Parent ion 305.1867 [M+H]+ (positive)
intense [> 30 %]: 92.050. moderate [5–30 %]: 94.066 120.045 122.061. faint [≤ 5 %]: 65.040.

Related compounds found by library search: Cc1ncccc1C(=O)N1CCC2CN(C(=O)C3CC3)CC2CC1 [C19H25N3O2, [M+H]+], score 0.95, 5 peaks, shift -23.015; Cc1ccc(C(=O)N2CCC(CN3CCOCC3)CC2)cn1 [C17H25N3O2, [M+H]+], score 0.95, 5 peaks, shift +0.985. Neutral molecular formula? C17H24N2O3. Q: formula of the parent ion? C17H25N2O3+. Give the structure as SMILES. Cc1ncccc1C(=O)N1CCC(OCC2CCOC2)CC1. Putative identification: 2-methyl-3-{4-[(oxolan-3-yl)methoxy]piperidine-1-carbonyl}pyridine. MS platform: Bruker timsTOF Pro 2. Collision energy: 60 eV. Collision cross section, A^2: 173.5.
